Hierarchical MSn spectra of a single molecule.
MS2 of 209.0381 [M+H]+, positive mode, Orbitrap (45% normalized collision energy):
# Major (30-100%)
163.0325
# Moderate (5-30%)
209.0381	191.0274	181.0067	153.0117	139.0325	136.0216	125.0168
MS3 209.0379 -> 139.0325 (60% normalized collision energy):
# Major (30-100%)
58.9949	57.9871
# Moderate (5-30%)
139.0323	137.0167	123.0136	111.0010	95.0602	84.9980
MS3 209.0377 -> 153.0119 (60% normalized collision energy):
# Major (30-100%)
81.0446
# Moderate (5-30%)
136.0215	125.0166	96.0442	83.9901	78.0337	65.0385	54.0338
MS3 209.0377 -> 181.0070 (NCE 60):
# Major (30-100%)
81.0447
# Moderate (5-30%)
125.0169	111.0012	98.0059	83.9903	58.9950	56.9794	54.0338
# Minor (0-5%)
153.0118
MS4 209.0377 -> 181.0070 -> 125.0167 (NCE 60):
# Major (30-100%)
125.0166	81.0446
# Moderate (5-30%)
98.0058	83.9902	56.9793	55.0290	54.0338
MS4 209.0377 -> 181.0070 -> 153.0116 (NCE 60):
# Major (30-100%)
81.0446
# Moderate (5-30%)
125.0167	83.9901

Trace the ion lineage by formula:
C9H9N2O2S+ -(C3H2O2)-> C6H7N2S+
C9H9N2O2S+ -(C3H4O)-> C6H5N2OS+
C9H9N2O2S+ -(C2H4)-> C7H5N2O2S+ -(C2O2)-> C5H5N2S+
C9H9N2O2S+ -(C2H4)-> C7H5N2O2S+ -(CO)-> C6H5N2OS+
1. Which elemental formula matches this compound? C9H8N2O2S
2. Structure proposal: n1c(C2CC2)c(C(=O)O)n2ccsc12
